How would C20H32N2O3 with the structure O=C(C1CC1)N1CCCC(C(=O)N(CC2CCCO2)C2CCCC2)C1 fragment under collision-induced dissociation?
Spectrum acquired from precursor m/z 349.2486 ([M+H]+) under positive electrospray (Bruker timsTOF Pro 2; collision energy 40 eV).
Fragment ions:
major [30-100%] | 84.0808 112.0761 152.1076 170.1549
moderate [5-30%] | 69.0336 85.0648 102.0915 110.0602 180.1026 213.1603
minor [0-5%] | 179.1182 195.1491 196.1343 349.2486
CCS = 185.8
